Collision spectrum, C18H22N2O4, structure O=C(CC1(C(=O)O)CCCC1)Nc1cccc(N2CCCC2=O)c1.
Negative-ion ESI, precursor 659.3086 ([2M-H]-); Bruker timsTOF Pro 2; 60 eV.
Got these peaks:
109.0668 11
135.0445 5
153.0556 60
175.0881 100
285.1615 32
311.1414 49
329.1514 52
CCS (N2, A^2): 244.0
